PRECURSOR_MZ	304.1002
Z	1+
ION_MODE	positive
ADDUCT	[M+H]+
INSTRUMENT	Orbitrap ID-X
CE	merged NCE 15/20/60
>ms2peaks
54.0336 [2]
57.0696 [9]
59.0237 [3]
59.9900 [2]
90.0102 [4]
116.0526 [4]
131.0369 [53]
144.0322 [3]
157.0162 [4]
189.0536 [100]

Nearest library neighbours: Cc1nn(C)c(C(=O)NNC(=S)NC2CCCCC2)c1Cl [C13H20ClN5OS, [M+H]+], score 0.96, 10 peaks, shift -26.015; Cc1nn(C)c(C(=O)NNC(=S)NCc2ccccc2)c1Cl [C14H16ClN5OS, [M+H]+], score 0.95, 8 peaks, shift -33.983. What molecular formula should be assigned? C11H18ClN5OS. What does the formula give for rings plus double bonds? 5. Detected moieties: amide, pyrazole, aryl chloride. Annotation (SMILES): CCCCNC(=S)NNC(=O)c1c(Cl)c(C)nn1C. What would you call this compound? N-butyl-2-[(4-chloro-1,3-dimethyl-1H-pyrazol-5-yl)carbonyl]hydrazinecarbothioamide.
